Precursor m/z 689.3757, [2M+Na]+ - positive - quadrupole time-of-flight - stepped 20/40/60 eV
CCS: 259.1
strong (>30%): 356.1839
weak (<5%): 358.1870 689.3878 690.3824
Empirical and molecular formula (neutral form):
C19H27NO4
Q: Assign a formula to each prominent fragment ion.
356.1839 C19H27NNaO4+
